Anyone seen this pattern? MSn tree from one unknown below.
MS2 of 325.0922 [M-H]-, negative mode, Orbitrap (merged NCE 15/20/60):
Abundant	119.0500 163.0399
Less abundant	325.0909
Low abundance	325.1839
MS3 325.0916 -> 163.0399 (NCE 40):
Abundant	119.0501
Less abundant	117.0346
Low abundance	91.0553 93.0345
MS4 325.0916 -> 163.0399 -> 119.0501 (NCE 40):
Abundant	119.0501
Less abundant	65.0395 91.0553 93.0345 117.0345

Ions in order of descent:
C15H17O8- -(C6H10O5)-> C9H7O3- -(CO2)-> C8H7O-
Determine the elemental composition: C15H18O8
What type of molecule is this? Cinnamic acids and derivatives / Hydroxycinnamic acids and derivatives
Elucidated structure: O=C(C=Cc1ccccc1O)OC1OC(CO)C(O)C(O)C1O
